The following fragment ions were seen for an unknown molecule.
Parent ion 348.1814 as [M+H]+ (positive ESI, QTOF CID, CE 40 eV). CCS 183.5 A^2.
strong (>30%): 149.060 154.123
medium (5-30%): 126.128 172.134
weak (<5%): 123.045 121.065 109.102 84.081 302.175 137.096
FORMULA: C19H25NO5
SMILES: CC(C)(C(=O)O)C1CCCN(C(=O)Cc2ccc3c(c2)OCCO3)C1
